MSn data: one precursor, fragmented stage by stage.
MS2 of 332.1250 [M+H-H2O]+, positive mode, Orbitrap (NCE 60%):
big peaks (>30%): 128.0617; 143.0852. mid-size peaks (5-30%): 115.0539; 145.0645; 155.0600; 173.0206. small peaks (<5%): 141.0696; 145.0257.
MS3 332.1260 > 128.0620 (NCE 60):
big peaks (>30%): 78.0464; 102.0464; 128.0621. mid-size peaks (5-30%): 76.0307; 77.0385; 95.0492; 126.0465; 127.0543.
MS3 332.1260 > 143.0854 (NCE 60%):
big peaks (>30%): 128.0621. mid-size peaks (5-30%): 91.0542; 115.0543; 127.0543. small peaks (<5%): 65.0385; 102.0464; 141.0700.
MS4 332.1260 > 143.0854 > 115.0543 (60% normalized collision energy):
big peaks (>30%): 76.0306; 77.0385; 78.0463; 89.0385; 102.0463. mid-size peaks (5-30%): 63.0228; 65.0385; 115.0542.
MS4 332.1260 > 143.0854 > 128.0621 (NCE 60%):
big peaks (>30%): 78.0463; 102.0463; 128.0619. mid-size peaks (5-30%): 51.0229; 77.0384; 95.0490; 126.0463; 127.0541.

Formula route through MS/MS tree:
C19H17F3NO+ -(C9H9F3NO)-> C10H8+
C19H17F3NO+ -(C8H6F3NO)-> C11H11+ -(C2H4)-> C9H7+
C19H17F3NO+ -(C8H6F3NO)-> C11H11+ -(CH3)-> C10H8+
{"formula": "C19H18F3NO2", "smiles": "O=C(NCC1(O)CCc2ccccc2C1)c1ccccc1C(F)(F)F"}
